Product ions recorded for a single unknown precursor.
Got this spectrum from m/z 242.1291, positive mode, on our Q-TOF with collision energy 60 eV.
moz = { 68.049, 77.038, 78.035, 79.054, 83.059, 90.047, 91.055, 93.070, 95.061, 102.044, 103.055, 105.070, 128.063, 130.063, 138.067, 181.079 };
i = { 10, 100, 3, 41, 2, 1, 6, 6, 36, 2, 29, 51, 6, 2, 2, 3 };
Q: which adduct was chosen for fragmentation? [M+H]+. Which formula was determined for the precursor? C14H16N3O+. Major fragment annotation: 105.070 C8H9+, 79.054 C6H7+, 77.038 C6H5+. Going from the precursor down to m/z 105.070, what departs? C6H7N3O. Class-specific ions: 91.055 = benzyl/tropylium; 77.038 = phenyl. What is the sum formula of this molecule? C14H15N3O. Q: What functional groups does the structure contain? amide, benzene ring. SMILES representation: Cc1cccc(CNC(=O)c2cnc(C)cn2)c1.
